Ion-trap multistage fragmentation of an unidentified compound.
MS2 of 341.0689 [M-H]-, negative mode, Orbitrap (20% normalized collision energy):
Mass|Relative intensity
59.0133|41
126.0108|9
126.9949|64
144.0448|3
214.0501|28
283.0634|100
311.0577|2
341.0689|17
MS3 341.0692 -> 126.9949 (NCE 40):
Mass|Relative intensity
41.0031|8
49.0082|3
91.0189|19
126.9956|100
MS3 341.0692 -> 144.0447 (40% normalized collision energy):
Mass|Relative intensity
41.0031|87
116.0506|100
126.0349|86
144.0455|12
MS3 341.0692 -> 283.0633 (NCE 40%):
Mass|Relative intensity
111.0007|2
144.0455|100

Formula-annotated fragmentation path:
C18H14ClN2O3- -(C12H10N2O2)-> C6H4ClO-
C18H14ClN2O3- -(C9H8ClNO2)-> C9H6NO-
C18H14ClN2O3- -(C2H2O2)-> C16H12ClN2O-
{"formula": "C18H15ClN2O3", "smiles": "O=C(COc1ccc(Cl)cc1)NCc1cncc(-c2ccco2)c1"}
